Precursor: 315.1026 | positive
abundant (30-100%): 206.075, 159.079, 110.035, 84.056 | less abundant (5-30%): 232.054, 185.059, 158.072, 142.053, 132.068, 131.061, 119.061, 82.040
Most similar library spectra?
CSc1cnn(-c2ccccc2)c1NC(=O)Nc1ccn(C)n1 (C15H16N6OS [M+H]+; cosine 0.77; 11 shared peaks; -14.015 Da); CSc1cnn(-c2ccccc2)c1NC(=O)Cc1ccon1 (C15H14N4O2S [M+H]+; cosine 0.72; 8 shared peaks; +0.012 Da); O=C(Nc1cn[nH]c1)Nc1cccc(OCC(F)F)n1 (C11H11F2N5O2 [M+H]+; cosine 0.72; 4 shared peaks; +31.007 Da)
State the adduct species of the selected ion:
[M+H]+
Deduce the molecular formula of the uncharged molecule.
C14H14N6OS
Top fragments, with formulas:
232.054 C11H10N3OS+; 206.075 C10H12N3S+; 158.072 C9H8N3+; 110.035 C4H4N3O+; 84.056 C3H6N3+
Assigned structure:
CSc1cnn(-c2ccccc2)c1NC(=O)Nc1cc[nH]n1
Instrument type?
Bruker timsTOF Pro 2
Collision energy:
stepped 20/40/60 eV
CCS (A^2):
175.9
